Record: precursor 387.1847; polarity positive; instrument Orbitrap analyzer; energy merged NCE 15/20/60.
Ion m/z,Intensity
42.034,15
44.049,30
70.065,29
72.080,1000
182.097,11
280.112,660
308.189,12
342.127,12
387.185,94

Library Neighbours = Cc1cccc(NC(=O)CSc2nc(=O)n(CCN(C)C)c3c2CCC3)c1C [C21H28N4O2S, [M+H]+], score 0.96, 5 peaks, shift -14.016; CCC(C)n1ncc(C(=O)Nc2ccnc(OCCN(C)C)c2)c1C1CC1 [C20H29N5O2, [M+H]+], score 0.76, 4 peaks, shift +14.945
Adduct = [M+H]+
Candidate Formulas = C20H26N4O2S (-0.6 ppm), C20H23F5N2 (-1.9 ppm), C14H32Cl2N6S (-3.1 ppm), C18H33Cl2FO3 (-4.3 ppm), C17H24F6N2O (-4.8 ppm); 42 CHNOPSFCl formulas within 5 ppm
Formula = C20H26N4O2S
Groups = amide, tertiary amine, thioether, benzene ring, pyrimidine
Smiles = CN(C)CCn1c2c(c(SCC(=O)NCc3ccccc3)nc1=O)CCC2
